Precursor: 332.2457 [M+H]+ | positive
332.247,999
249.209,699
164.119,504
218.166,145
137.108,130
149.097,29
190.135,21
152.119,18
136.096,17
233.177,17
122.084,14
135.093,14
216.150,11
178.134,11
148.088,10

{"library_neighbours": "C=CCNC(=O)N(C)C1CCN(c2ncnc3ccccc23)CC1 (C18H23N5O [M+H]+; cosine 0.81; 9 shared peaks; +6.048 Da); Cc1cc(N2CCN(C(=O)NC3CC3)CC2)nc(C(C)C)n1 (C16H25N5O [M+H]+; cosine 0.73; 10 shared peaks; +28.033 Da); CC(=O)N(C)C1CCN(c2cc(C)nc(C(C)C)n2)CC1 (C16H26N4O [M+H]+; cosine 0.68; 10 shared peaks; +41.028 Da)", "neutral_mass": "331.2372", "formula": "C18H29N5O", "fragments": "249.209 C14H25N4+; 218.166 C13H20N3+; 164.119 C9H14N3+; 137.108 C8H13N2+", "smiles": "Cc1cc(N2CCC(N(C)C(=O)NC3CC3)CC2)nc(C(C)C)n1", "instrument": "Bruker timsTOF Pro 2", "collision_energy": "20/40/60 eV combined"}
